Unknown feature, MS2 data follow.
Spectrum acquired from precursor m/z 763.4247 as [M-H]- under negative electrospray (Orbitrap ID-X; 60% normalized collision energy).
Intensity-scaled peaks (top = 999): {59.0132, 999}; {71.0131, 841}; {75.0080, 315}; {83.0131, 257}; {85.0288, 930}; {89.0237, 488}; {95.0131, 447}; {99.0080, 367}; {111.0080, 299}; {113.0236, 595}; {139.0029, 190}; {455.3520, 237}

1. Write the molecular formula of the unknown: C41H64O13
2. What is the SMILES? CC1(C)CCC2(C(=O)O)CCC3(C)C(=CCC4C5(C)CCC(OC6OC(C(=O)O)C(O)C(OC7OCC(O)C(O)C7O)C6O)C(C)(C)C5CCC43C)C2C1
3. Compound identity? Momordin Ic
